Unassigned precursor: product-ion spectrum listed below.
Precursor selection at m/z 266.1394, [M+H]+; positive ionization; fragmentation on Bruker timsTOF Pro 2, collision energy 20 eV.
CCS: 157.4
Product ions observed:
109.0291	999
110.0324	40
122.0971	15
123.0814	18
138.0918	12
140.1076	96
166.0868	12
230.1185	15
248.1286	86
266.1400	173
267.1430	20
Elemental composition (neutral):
C14H19NO4
Structure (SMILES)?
Cc1ccc(C(=O)N2CCCCC2CCC(=O)O)o1
